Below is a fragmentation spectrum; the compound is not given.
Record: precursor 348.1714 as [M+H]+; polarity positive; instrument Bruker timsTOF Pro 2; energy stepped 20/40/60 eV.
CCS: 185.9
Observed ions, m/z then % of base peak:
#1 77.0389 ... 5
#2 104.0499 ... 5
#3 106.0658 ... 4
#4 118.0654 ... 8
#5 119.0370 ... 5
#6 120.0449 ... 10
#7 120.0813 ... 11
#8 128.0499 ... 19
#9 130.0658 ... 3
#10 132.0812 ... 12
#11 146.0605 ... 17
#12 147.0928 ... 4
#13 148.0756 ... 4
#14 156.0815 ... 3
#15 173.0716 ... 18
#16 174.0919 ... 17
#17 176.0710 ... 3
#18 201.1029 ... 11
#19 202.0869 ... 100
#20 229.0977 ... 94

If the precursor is [M+H]+, then M = 348.1714 - 1.0073 = 347.1641 Da.
52 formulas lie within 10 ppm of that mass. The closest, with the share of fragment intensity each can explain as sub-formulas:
C18H22FN3O3 -1.1 ppm, 98%
C21H21N3O2 +2.2 ppm, 98%
C11H19F2N9O2 +3.3 ppm, 88%
C18H25N3O2S -7.6 ppm, 98%
Tie-break: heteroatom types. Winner C21H21N3O2 (+2.2 ppm, RDBE 13); runner-up C18H22FN3O3 needs more element kinds.
Interpretation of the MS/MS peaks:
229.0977 C13H13N2O2+, loss of C8H9N
202.0869 C12H12NO2+, loss of C9H10N2
174.0919 C11H12NO+, loss of C10H10N2O
173.0716 C10H9N2O+, loss of C11H13NO
146.0605 C9H8NO+, loss of C12H14N2O
132.0812 C9H10N+, loss of C12H12N2O2
128.0499 C9H6N+, loss of C12H16N2O2
For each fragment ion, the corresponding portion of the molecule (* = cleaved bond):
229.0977 *C(=O)CCC(=O)N(CCC#N)c1ccccc1
202.0869 *C(=O)CCC(=O)N1CCc2ccccc21
174.0919 *CCC(=O)N1CCc2ccccc21
173.0716 *C(=O)N(CCC#N)c1ccccc1
So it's N#CCCN(C(=O)CCC(=O)N1CCc2ccccc21)c1ccccc1, which fits C21H21N3O2.
